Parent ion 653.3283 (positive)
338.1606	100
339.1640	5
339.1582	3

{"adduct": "[2M+Na]+", "formula": "C16H21N5O2", "rdbe": "9", "instrument": "Bruker timsTOF Pro 2", "collision_energy": "20 eV", "ccs": "240.0"}
